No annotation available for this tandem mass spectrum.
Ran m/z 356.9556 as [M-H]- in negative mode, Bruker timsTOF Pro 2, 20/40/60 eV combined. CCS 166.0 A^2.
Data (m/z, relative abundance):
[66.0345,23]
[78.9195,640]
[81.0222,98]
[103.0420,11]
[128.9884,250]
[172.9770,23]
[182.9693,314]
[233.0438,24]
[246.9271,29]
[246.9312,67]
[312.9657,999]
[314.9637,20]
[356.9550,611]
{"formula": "C12H11BrN2O4S", "smiles": "Cc1ccc(NS(=O)(=O)c2c[nH]c(C(=O)O)c2)c(Br)c1"}
